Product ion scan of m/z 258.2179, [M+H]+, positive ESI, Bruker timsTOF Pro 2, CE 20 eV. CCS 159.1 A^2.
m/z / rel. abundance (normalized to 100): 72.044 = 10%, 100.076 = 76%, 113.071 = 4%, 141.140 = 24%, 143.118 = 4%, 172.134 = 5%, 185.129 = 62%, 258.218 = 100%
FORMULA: C13H27N3O2
GROUPS: alcohol; tertiary amine; urea; piperazine
SMILES: CCC(CO)N1CCN(C(=O)N(CC)CC)CC1
